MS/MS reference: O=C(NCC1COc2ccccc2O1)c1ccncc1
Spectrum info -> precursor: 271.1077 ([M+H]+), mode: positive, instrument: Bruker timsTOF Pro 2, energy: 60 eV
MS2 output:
LARGE [over 30%]: 79.042, 80.050, 108.081. MEDIUM [5 to 30%]: 78.034, 93.058, 96.045, 135.092, 145.076.
Ion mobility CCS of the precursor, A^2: 161.8
